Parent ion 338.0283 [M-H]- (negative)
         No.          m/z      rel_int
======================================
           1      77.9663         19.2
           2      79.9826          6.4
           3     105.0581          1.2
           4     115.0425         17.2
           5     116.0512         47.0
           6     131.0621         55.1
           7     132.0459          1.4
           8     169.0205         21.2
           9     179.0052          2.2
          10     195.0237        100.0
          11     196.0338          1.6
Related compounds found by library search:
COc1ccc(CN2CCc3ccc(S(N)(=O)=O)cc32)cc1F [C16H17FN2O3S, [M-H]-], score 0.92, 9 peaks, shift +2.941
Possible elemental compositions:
C13H13N3O4S2 (+2.4 ppm), C11H15FNO6PS (+4.1 ppm), C9H17F3NO3PS2 (+4.8 ppm), C8H13F3NO8P (+7.3 ppm); 105 CHNOPSFCl formulas within 10 ppm
What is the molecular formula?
C13H13N3O4S2
Identify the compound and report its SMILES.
NS(=O)(=O)c1ccc2c(c1)CCN2Cc1csc([N+](=O)[O-])c1
MS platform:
Bruker timsTOF Pro 2
Collision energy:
60 eV
Collision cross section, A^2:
185.3
